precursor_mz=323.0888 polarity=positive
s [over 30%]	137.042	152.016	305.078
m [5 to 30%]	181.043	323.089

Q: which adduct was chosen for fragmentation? [M+H]+. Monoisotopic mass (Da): 322.0810. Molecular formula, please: C15H18N2O2S2. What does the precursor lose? H2O (water) to 305.078. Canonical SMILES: CSc1ncccc1C(=O)NCC(C)(O)Cc1ccsc1. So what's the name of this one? N-{2-hydroxy-2-[(thiophen-3-yl)methyl]propyl}-2-(methylsulfanyl)pyridine-3-carboxamide. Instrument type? Orbitrap ID-X. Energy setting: NCE 20.
